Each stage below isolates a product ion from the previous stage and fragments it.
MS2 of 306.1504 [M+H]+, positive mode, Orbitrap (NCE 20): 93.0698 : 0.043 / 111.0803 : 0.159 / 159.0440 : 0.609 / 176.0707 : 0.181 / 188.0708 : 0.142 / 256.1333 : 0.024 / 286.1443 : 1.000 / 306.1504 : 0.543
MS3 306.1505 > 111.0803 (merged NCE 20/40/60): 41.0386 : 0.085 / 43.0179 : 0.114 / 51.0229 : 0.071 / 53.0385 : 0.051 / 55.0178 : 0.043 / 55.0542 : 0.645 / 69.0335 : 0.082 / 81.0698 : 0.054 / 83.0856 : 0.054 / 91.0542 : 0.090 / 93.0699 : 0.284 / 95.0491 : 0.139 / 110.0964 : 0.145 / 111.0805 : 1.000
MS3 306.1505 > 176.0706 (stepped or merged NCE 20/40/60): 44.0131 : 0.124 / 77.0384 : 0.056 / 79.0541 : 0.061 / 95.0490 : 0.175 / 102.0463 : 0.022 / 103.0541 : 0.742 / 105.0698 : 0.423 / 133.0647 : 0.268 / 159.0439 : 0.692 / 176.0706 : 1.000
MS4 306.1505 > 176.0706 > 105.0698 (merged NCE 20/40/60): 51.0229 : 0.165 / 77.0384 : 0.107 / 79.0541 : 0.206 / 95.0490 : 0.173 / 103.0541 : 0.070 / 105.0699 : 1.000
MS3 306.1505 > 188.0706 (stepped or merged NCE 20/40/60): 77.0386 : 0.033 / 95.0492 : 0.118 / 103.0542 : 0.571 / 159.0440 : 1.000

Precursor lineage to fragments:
C17H21FNO3+ -(C10H10FNO2)-> C7H11O+
C17H21FNO3+ -(C7H11FO)-> C10H10NO2+ -(C2HNO2)-> C8H9+
C17H21FNO3+ -(C6H11FO)-> C11H10NO2+
1. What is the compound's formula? C17H20FNO3
2. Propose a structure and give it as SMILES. Cc1cccc2oc(C(=O)NCC3(CF)CCOCC3)cc12
